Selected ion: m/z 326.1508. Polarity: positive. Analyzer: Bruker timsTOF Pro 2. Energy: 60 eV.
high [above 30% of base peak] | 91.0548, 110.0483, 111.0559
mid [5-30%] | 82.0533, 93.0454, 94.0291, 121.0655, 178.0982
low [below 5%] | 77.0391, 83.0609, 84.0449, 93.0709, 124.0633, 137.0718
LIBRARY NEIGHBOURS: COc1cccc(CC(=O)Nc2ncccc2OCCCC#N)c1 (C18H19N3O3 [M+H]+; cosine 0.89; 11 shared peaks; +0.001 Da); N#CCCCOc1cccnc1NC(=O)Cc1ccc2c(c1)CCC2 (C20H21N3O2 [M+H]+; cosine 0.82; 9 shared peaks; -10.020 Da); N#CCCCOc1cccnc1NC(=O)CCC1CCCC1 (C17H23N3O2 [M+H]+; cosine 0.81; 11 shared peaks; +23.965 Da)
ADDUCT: [M+H]+
FORMULA: C18H19N3O3
SMILES: c1ccnc(NC(=O)Cc2ccccc2OC)c1OCCCC#N
